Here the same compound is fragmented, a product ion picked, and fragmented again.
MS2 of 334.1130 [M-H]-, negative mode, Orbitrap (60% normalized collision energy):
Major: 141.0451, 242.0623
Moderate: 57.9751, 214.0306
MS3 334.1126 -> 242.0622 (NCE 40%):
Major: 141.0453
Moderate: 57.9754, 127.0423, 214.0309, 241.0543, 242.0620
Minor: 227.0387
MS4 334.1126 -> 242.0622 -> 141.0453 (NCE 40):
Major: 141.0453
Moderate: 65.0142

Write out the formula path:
C18H16N5S- -(C6H6N)-> C12H10N4S-
Molecular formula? C18H17N5S. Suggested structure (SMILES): n1nc(SCc2cccnc2)n(CC)c1-c1c[nH]c2ccccc12.
